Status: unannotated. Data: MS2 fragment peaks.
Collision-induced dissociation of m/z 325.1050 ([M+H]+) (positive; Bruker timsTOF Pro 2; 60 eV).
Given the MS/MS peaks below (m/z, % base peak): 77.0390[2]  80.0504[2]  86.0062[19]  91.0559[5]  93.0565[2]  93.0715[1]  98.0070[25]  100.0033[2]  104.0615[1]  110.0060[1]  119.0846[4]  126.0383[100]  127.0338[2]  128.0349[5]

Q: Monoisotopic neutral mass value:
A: 324.0966
Q: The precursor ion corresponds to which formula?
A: C15H21N2O2S2+
Q: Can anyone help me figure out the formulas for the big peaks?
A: 126.0383 C6H8NS+, 119.0846 C9H11+, 86.0062 C3H4NS+
Q: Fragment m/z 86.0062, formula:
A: C3H4NS+
Q: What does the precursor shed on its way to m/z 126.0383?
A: C9H13NO2S
Q: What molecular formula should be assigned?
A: C15H20N2O2S2
Q: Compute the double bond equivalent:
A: 7
Q: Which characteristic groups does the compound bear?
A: sulfonamide, benzene ring, thiazole
Q: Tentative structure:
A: c1(C(C)(C)NS(=O)(=O)c2c(C)cc(C)cc2C)nccs1
Q: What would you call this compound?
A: 2,4,6-trimethyl-N-[2-(1,3-thiazol-2-yl)propan-2-yl]benzene-1-sulfonamide
